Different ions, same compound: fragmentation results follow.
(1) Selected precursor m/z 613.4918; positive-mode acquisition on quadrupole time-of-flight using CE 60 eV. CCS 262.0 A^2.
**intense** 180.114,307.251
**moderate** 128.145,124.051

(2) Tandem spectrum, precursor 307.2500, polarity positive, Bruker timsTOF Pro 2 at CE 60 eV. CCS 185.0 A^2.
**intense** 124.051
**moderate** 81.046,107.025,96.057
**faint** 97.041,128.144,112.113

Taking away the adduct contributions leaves 306.2423 from 613.4918 as [2M+H]+; 306.2427 from 307.2500 as [M+H]+.
{"formula": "C17H30N4O", "fragments": "from the [2M+H]+ precursor, 307.251 C17H31N4O+; 180.114 C9H14N3O+; 128.145 C8H18N+; 124.051 C5H6N3O+", "smiles": "Cc1c(NC(=O)N2CCCC(C)(C)CC2)cnn1CC(C)C"}
